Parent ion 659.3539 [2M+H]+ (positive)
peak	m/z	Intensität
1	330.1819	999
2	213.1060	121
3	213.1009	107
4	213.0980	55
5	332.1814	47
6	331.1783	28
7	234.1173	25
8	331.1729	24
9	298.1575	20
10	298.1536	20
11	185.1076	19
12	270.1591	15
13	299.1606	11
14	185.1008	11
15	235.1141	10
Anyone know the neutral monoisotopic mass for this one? 329.1739
Which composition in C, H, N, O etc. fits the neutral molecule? C18H23N3O3
Please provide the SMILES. COC(=O)C(C)(C)NC(=O)c1cccc(Cn2nc(C)cc2C)c1
MS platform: Bruker timsTOF Pro 2
Collision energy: 40 eV
Collision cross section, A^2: 250.4
